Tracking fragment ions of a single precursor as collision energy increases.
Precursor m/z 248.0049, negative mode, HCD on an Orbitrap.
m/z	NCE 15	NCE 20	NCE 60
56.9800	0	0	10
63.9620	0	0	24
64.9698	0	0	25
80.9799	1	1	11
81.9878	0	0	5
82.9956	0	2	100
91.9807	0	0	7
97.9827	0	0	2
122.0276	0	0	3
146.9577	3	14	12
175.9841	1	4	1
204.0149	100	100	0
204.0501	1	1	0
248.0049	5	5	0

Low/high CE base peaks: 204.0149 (C7H10NO2S2-) / 82.9956 (C4H3S-).
Adduct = [M-H]-
Fragments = 204.0149 C7H10NO2S2-, 146.9577 C4H3O2S2-, 82.9956 C4H3S-, 80.9799 C4HS-, 64.9698 HO2S-, 63.9620 O2S-
Formula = C8H11NO4S2
Smiles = CCN(C)S(=O)(=O)c1csc(C(=O)O)c1
